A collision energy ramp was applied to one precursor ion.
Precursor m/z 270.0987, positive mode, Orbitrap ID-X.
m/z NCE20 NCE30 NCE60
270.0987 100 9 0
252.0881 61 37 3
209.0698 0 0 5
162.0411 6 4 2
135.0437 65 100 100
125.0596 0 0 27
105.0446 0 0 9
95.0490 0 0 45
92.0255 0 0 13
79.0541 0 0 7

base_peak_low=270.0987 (C13H12N5O2+); base_peak_high=135.0437 (C8H7O2+)
Adduct: [M+H]+
Fragments: 252.0881 C13H10N5O+, 135.0437 C8H7O2+, 95.0490 C6H7O+, 92.0255 C6H4O+
Formula: C13H11N5O2
Smiles: COc1ccc(C(=O)Nc2nc3ncccn3n2)cc1
Name: 4-methoxy-N-{[1,2,4]triazolo[1,5-a]pyrimidin-2-yl}benzamide
